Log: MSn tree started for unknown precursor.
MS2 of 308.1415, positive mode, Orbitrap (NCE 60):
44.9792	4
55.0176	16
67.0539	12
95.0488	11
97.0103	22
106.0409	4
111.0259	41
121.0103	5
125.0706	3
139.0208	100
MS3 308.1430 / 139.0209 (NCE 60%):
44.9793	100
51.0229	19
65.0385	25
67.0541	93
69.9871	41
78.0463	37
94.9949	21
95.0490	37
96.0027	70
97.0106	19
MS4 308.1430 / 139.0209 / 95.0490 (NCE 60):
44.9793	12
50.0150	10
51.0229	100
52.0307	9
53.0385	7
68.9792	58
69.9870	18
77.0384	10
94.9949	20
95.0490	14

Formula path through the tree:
C15H22N3O2S+, minus C8H15N3O gives C7H7OS+, minus CS gives C6H7O+
Ionization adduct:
[M+H]+
Formula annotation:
C15H21N3O2S
SMILES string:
CCc1ccsc1C(=O)N1CCC(N2CCNC2=O)CC1
